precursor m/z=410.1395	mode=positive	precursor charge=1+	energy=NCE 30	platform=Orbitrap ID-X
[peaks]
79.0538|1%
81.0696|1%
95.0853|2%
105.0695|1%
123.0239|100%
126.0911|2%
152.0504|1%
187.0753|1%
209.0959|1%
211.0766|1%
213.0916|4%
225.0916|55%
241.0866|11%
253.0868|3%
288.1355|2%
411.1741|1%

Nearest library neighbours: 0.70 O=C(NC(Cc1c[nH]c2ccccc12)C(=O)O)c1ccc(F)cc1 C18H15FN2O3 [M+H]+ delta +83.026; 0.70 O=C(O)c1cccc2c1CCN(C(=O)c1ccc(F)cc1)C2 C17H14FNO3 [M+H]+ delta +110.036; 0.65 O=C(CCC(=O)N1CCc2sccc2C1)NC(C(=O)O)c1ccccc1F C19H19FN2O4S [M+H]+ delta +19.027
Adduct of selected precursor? [M+H]+
MolecularFormula: C23H20FNO5
Exercise: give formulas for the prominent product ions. 225.0916 C15H13O2+; 213.0916 C14H13O2+; 123.0239 C7H4FO+
SMILES: COc1ccc2cc(OCC3(C(=O)O)CN(C(=O)c4ccc(F)cc4)C3)ccc2c1
